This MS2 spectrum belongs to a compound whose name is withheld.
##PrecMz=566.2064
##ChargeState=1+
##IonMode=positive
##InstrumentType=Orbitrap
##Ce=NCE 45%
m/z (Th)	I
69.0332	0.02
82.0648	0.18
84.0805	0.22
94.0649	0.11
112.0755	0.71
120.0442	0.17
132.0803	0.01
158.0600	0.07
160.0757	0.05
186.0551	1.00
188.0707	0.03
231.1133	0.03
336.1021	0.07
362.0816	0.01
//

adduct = [M+H]+
formula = C31H28ClN7O2
smiles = CN(C)CC=CC(=O)Nc1ccc(C(=O)Nc2cccc(Nc3ncc(Cl)c(-c4c[nH]c5ccccc45)n3)c2)cc1
name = THZ1
